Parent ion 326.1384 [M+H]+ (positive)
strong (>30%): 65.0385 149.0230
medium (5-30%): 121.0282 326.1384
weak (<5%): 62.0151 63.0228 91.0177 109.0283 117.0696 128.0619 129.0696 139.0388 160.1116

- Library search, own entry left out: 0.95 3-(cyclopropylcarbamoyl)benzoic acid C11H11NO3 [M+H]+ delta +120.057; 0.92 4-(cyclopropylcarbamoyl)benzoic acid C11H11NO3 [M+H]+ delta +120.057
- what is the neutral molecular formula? C19H19NO4
- Formula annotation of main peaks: 149.0230 C8H5O3+, 121.0282 C7H5O2+, 65.0385 C5H5+
- Annotated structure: CN(CC1Cc2ccccc2CO1)C(=O)c1ccc2c(c1)OCO2
- Instrument: Orbitrap ID-X, MSn scans merged into one pseudo-MS2
- Collision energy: merged NCE 20/30/40/60
